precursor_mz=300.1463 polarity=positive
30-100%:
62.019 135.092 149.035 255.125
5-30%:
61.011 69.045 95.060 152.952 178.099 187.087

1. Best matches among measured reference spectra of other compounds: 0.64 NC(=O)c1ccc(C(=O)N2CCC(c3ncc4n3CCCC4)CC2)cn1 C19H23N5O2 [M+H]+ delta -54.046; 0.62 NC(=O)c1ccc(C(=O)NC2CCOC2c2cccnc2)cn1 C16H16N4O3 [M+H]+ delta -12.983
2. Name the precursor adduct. [M+H]+
3. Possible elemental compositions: C9H23Cl2N7 (-0.6 ppm), C15H17N5O2 (+2.7 ppm), C11H22FNO7 (+3.3 ppm), C15H25NOS2 (+4.2 ppm), C12H21ClF3N3 (+4.7 ppm); 13 CHNOPSFCl formulas within 5 ppm
4. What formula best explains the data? C15H17N5O2
5. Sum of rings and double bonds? 10
6. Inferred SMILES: NC(=O)c1ccc(C(=O)N2CCCC(c3ncc[nH]3)C2)cn1
7. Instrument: Orbitrap ID-X
8. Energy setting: 45% (normalized)
